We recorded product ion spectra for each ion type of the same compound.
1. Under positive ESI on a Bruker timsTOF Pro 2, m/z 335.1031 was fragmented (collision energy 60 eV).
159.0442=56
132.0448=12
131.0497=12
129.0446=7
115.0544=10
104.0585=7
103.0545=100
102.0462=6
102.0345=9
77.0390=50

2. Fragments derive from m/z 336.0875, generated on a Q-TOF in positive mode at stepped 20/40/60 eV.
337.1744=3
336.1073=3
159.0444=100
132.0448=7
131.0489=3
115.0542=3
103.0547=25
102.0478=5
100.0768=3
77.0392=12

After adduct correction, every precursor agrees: 352.1064 from 335.1031 as [M+H-H2O]+; 352.1068 from 336.0875 as [M+H-NH3]+.
{"formula": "C19H16N2O5", "fragments": "from the [M+H-NH3]+ precursor, 159.0444 C10H7O2+, 132.0448 C8H6NO+, 103.0547 C8H7+, 102.0478 C8H6+, 77.0392 C6H5+", "smiles": "c1(C(N)=O)ccccc1NC(=O)COC(=O)c1oc2ccccc2c1C", "name": "[(2-carbamoylphenyl)carbamoyl]methyl 3-methyl-1-benzofuran-2-carboxylate"}
